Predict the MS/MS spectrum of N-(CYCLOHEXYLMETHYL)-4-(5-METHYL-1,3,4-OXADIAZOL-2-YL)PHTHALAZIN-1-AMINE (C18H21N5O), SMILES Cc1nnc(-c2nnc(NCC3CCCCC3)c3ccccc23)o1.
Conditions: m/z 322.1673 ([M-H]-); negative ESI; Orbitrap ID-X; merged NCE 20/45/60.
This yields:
abundant (>30%) | 322.1672 [C18H20N5O-]
less abundant (5-30%) | 41.9980, 168.0559 [C10H6N3-], 281.1402 [C16H17N4O-]
low abundance (<5%) | 197.0587
